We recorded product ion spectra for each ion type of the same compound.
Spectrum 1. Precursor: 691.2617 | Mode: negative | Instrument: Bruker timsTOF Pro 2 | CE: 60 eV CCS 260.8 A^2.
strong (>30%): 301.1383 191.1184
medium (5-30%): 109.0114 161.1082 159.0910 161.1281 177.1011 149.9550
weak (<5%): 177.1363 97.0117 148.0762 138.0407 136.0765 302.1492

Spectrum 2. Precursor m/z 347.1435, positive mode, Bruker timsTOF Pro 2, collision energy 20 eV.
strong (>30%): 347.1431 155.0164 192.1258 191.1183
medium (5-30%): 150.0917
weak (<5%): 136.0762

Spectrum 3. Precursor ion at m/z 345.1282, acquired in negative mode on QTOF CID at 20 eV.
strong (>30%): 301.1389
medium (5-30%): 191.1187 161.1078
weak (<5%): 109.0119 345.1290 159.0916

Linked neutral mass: 346.1345 from 691.2617 as [2M-H]-; 346.1362 from 347.1435 as [M+H]+; 346.1355 from 345.1282 as [M-H]-
Q: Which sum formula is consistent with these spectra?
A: C18H22N2O3S
Q: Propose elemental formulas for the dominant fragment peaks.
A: from the [M+H]+ precursor, 192.1258 C11H16N2O+; 191.1183 C11H15N2O+; 155.0164 C7H7O2S+; 150.0917 C9H12NO+
Q: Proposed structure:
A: COc1ccccc1N1CCN(Cc2cc(C(=O)O)sc2C)CC1
